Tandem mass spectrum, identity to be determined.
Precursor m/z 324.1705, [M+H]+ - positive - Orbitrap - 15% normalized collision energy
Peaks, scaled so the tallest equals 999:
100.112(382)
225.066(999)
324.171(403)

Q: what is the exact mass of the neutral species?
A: 323.1634
Q: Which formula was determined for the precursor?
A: C19H22N3O2+
Q: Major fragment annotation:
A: 225.066 C13H9N2O2+, 100.112 C6H14N+
Q: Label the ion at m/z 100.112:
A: C6H14N+
Q: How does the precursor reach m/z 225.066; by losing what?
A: C6H13N
Q: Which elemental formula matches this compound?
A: C19H21N3O2
Q: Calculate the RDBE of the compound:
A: 11
Q: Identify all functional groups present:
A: amide, benzene ring, pyridine
Q: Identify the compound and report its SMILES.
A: O=C(Nc1ccccc1C(=O)N1CCCCCC1)c1ccncc1
